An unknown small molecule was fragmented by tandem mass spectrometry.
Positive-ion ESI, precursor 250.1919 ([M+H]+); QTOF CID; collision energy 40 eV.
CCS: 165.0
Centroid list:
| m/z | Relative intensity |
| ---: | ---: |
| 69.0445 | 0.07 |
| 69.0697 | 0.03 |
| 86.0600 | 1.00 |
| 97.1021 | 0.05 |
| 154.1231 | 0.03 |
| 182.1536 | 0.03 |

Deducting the [M+H]+ adduct from the precursor gives 250.1919 - 1.0073 = 249.1846 Da.
5 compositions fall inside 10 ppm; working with C14H23N3O (+2.1 ppm; RDBE 5).
Fragment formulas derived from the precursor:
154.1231 C9H16NO+, loss of C5H8N2
97.1021 C7H13+, loss of C7H11N3O
86.0600 C4H8NO+, loss of C10H16N2
69.0697 C5H9+, loss of C9H15N3O
69.0445 C3H5N2+, loss of C11H19NO
Give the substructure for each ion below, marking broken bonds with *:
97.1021 *CC1(CC)CCC1
69.0445 *n1ccnc1
Structure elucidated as CCC1(CNC(=O)C(C)Cn2ccnc2)CCC1; its formula is C14H23N3O.
